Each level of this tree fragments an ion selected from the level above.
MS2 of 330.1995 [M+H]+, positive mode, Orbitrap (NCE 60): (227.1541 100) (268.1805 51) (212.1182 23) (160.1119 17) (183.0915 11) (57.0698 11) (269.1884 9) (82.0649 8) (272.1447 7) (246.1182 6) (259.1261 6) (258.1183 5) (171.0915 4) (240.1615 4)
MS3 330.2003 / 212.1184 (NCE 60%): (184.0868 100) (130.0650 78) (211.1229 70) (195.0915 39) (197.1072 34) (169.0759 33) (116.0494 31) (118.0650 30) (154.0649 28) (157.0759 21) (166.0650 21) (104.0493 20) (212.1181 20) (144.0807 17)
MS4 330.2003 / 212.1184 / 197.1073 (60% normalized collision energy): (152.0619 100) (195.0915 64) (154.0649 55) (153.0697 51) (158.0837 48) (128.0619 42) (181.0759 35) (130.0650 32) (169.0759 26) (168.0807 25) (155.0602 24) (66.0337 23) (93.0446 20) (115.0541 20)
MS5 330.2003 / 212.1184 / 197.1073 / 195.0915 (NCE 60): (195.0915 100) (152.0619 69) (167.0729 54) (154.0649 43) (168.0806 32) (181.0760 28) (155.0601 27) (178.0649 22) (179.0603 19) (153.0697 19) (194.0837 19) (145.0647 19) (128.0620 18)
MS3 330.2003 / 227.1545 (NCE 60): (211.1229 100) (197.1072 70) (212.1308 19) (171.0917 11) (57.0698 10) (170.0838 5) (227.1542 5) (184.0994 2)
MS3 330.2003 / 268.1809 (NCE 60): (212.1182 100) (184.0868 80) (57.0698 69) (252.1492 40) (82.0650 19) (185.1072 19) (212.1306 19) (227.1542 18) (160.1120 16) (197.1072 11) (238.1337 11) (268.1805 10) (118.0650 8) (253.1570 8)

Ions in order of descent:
C19H28N3S+, minus C6H14S gives C13H14N3+, minus HN gives C13H13N2+, minus H2 gives C13H11N2+
C19H28N3S+, minus C4H9NS gives C15H19N2+
C19H28N3S+, minus C2H6S gives C17H22N3+
Question: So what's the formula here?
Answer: C19H27N3S
Question: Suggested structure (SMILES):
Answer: CCSC1=NC2(CCNCC2)N=C1c1ccc(C(C)(C)C)cc1
